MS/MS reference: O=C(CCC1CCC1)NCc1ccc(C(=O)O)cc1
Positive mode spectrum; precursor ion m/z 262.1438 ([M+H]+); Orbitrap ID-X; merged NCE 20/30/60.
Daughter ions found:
55.0540 2 C4H7+
79.0539 4 C6H7+
83.0853 4 C6H11+
85.1010 2 C6H13+
95.0488 5 C6H7O+
107.0488 81 C7H7O+
134.0600 3 C8H8NO+
135.0439 100 C8H7O2+
152.0706 5 C8H10NO2+
262.1441 20 C15H20NO3+
